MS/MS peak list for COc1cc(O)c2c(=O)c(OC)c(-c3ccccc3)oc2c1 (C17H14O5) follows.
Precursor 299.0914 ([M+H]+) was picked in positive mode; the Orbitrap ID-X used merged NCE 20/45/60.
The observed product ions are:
105.0331:29 213.0546:36 241.0496:69[C14H9O4+] 255.0652:79[C15H11O4+] 256.0730:63[C15H12O4+] 283.0604:262[C16H11O5+] 284.0681:317[C16H12O5+] 299.0913:999[C17H15O5+]
